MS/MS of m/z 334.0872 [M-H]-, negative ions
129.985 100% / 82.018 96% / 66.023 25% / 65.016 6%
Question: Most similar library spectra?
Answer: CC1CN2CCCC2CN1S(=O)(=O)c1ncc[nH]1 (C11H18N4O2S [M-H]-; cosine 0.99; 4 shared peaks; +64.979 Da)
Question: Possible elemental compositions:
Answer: C15H15ClFN5O (-1.3 ppm), C15H17N3O4S (+1.5 ppm), C10H12F3N7O3 (-2.7 ppm), C17H15F2NO4 (-7.3 ppm); 75 CHNOPSFCl formulas within 10 ppm
Question: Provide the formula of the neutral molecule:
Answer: C15H17N3O4S
Question: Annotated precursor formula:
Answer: C15H16N3O4S-
Question: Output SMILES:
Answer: O=C(O)CCC1Cc2ccccc2N(S(=O)(=O)c2c[nH]cn2)C1
Question: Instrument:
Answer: Bruker timsTOF Pro 2
Question: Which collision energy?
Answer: 40 eV
Question: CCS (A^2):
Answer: 167.8
